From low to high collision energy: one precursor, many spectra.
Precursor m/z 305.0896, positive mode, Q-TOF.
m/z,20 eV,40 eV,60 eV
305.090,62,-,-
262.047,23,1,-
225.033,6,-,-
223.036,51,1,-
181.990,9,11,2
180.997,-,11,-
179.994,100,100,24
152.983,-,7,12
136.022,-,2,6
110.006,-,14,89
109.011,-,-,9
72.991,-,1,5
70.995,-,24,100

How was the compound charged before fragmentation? [M+H]+. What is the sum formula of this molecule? C14H16N4S2. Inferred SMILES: Cc1cnn(CCNCc2csc(-c3cccs3)n2)c1.
